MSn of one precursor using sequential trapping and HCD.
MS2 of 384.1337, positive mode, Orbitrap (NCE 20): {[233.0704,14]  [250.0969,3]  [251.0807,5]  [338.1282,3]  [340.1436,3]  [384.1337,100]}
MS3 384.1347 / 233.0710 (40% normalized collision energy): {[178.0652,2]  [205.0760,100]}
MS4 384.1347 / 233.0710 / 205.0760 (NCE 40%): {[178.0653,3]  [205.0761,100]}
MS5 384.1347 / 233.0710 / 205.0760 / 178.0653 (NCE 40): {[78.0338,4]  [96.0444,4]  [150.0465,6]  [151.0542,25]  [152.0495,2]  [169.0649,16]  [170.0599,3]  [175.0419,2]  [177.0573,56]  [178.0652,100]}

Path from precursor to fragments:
C23H18N3O3+, minus C8H9NO2 gives C15H9N2O+, minus CO gives C14H9N2+, minus CHN gives C13H8N+
1. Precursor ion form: [M+H]+
2. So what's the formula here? C23H17N3O3
3. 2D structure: O=C(NC(C(=O)O)c1ccccc1)c1cc(-c2ccccn2)nc2ccccc12
